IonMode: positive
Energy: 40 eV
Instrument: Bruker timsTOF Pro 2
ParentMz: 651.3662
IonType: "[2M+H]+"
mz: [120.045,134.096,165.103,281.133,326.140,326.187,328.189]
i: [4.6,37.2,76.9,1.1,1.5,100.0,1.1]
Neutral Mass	325.1790
Formula	C19H23N3O2
Smiles	CCc1ccccc1NCC(=O)Nc1ccc(C(=O)N(C)C)cc1
